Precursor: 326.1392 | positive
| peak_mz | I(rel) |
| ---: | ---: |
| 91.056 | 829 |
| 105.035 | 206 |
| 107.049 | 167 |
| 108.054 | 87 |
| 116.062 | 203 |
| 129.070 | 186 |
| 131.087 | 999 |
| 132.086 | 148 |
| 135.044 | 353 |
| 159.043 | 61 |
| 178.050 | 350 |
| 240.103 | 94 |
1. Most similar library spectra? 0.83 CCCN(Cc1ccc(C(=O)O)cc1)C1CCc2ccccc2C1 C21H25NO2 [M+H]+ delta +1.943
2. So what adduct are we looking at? [M+H]+
3. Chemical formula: C19H19NO4
4. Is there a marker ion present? 105.035 = benzoyl; 91.056 = benzyl/tropylium
5. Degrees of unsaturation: 11
6. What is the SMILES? O=C(O)c1ccc(CNC(=O)C2CCOC2c2ccccc2)cc1
7. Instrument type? Bruker timsTOF Pro 2
8. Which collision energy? stepped 20/40/60 eV
9. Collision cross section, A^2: 256.9
